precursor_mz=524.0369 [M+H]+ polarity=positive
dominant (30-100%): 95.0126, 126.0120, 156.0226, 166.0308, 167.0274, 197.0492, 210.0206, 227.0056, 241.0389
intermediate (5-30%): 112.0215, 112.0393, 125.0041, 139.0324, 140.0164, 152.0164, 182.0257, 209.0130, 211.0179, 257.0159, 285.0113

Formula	C19H17N5O7S3
Fragments	241.0389 C8H9N4O3S+, 227.0056 C7H7N4OS2+, 210.0206 C7H6N4O2S+, 197.0492 C7H9N4OS+, 167.0274 C7H7N2OS+, 156.0226 C5H6N3OS+, 126.0120 C4H4N3S+, 95.0126 C5H3O2+
Class	Beta lactams
Name	Ceftiofur
Smiles	CON=C(C(=O)NC1C(=O)N2C(C(=O)O)=C(CSC(=O)c3ccco3)CSC12)c1csc(N)n1
Instrument	Orbitrap ID-X
Collision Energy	30% (normalized)
